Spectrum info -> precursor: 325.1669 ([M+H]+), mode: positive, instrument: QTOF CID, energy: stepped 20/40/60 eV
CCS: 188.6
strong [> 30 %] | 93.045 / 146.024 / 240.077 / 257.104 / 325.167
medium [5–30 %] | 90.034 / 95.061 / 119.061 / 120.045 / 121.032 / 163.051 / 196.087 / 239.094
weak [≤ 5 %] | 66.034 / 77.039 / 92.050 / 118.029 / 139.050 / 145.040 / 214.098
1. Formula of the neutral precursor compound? C18H20N4O2
2. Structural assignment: c1cc(C(=O)NC2CCCC2)ccc1NC(=O)c1ccnc(C)n1
3. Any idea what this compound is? N-[4-(cyclopentylcarbamoyl)phenyl]-2-methylpyrimidine-4-carboxamide
